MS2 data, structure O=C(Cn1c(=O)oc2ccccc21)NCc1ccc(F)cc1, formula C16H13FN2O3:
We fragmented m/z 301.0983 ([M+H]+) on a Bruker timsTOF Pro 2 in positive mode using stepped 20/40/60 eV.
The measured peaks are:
[256.0766,75]
[238.0692,8]
[194.0542,9]
[183.0596,18]
[170.0549,8]
[165.0725,7]
[165.0675,9]
[109.0444,100]
